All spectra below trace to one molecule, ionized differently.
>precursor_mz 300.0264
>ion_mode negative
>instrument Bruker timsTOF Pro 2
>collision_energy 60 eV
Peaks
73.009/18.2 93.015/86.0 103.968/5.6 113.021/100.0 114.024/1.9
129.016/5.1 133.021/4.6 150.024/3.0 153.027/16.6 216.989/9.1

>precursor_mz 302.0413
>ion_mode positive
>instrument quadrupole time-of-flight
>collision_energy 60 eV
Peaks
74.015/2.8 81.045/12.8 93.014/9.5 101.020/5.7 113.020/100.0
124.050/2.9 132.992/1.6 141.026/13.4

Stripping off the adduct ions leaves 301.0337 from 300.0264 as [M-H]-, 301.0340 from 302.0413 as [M+H]+.
Question: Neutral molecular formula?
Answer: C11H9F2N3O3S
Question: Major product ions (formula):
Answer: from the [M+H]+ precursor, 113.020 C6H3F2+; 93.014 C6H2F+
Question: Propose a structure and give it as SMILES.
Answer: O=S(=O)(Nc1nnc(C2CC2)o1)c1cccc(F)c1F
